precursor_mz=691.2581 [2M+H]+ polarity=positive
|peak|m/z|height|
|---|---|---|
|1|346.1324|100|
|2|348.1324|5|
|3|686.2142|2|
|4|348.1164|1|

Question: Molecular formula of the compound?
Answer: C16H19N5O2S
Question: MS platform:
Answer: Bruker timsTOF Pro 2
Question: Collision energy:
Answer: 20 eV
Question: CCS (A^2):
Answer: 242.1
